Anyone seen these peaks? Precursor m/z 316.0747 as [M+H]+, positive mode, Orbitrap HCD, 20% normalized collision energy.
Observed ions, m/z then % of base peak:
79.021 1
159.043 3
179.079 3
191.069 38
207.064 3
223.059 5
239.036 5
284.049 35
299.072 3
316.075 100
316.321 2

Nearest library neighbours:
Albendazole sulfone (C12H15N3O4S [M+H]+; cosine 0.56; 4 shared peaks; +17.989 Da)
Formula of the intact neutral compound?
C15H13N3O3S
Interpreted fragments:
299.072 C15H13N3O2S+, 284.049 C14H10N3O2S+, 239.036 C9H9N3O3S+, 191.069 C9H9N3O2+
Give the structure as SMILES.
c1(NC(=O)OC)nc2ccc([S+]([O-])c3ccccc3)cc2[nH]1
